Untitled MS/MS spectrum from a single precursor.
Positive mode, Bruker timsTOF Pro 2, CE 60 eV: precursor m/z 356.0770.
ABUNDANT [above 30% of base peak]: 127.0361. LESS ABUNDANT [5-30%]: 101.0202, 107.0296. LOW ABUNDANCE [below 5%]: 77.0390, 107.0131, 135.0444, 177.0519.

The [M+H]+ assignment implies a neutral mass of 356.0770 - 1.0073 = 355.0697 Da.
formula_candidates=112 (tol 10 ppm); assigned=C16H15F2NO4S; error=+2.1 ppm; rdbe=9
Going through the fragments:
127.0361 C7H5F2+, loss of C9H11NO4S
107.0296 C7H4F+, loss of C9H12FNO4S
107.0131 C6H3O2+, loss of C10H13F2NO2S
Give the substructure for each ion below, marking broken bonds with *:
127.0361 *Cc1ccc(F)c(F)c1
Spectrum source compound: c1(S(=O)(=O)N(C)Cc2ccc(F)c(F)c2)ccc2c(c1)OCCO2, C16H15F2NO4S.
